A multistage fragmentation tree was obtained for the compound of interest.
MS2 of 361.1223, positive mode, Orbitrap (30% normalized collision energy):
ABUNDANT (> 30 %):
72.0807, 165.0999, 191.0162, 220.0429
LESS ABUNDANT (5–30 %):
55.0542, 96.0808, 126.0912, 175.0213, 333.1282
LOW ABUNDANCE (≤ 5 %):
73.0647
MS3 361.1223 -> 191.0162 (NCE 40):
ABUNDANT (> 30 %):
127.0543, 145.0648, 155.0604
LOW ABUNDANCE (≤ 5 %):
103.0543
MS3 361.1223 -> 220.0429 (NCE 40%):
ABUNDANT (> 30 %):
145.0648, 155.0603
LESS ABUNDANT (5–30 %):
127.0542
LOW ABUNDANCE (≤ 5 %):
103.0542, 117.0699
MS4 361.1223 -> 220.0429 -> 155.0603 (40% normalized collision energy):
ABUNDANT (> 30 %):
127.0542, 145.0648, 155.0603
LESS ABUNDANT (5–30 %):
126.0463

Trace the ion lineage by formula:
C18H21N2O4S+ -(C8H14N2O2)-> C10H7O2S+
C18H21N2O4S+ -(C7H11NO2)-> C11H10NO2S+
- Ion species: [M+H-H2O]+
- Formula: C18H22N2O5S
- Identity: 2,2-dimethyl-3-[3-(naphthalene-2-sulfonamido)propanamido]propanoic acid
- Proposed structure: CC(C)(CNC(=O)CCNS(=O)(=O)c1ccc2ccccc2c1)C(=O)O
